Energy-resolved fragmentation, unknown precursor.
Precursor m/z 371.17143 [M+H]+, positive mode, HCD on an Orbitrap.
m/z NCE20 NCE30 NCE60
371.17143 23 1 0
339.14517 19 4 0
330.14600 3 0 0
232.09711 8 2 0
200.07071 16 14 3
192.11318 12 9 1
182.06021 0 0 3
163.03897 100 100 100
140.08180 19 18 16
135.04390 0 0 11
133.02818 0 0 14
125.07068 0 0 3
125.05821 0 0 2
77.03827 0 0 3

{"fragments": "339.14517 C18H19N4O3+, 200.07071 C12H10NO2+, 192.11318 C10H14N3O+, 163.03897 C9H7O3+, 140.08180 C6H10N3O+, 135.04390 C8H7O2+, 133.02818 C8H5O2+", "formula": "C19H22N4O4", "smiles": "COC(=O)c1ccccc1C(=O)N1CCC(Oc2ccc(N(C)C)nn2)C1", "name": "methyl 2-(3-{[6-(dimethylamino)pyridazin-3-yl]oxy}pyrrolidine-1-carbonyl)benzoate"}
